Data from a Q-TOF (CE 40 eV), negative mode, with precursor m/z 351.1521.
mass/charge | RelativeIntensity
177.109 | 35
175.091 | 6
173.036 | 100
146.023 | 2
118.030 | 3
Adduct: [M-H]-
Formula: C21H21FN2O2
Rdbe: 12
Smiles: O=C1NCc2ccc(NC(=O)C3(c4cccc(F)c4)CCCCC3)cc21
